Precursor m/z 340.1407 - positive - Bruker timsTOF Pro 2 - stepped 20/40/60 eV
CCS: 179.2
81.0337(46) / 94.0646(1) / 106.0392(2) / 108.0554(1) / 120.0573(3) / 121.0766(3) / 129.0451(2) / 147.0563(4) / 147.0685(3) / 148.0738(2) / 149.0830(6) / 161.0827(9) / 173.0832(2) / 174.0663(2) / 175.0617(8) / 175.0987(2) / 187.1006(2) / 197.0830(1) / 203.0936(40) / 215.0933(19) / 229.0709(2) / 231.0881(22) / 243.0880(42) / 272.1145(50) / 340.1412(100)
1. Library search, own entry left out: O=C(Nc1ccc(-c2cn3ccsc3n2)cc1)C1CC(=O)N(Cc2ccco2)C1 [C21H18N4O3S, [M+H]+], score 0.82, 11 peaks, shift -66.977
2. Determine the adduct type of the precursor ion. [M+H]+
3. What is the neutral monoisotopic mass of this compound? 339.1331
4. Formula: C17H17N5O3
5. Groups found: amide; lactam; pyridine; furan; pyrazole
6. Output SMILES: Cc1n[nH]c2ncc(NC(=O)C3CC(=O)N(Cc4ccco4)C3)cc12
